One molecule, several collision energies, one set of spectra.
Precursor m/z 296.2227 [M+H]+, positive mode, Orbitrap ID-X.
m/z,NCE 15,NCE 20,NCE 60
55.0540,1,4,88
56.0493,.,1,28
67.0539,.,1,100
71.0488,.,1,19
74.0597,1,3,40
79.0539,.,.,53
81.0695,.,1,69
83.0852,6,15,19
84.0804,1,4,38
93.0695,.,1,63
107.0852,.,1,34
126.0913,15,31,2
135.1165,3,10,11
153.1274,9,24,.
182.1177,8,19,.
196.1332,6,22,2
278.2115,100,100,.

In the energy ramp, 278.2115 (C17H28NO2+) starts as the base peak and 67.0539 (C5H7+) ends as it.
1. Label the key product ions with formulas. 278.2115 C17H28NO2+, 196.1332 C11H18NO2+, 182.1177 C10H16NO2+, 153.1274 C10H17O+, 135.1165 C10H15+, 126.0913 C7H12NO+, 107.0852 C8H11+, 93.0695 C7H9+
2. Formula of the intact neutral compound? C17H29NO3
3. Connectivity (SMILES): CC(O)(CC(=O)NC1CCOC2(CCCCC2)C1)C1CC1
